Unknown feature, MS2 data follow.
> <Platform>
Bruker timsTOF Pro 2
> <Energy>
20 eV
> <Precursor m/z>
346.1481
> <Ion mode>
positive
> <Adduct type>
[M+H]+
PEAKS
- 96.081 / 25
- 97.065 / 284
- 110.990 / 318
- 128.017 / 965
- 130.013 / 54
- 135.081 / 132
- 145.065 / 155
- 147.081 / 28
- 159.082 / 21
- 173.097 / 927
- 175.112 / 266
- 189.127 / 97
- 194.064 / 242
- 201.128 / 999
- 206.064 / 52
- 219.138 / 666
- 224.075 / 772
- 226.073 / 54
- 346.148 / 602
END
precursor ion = C19H24NO3S+
fragments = 201.128 C14H17O+, 173.097 C12H13O+, 128.017 C5H6NOS+
formula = C19H23NO3S
smiles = CCOc1ccc(C2(CNC(=O)c3cccs3)CCOCC2)cc1
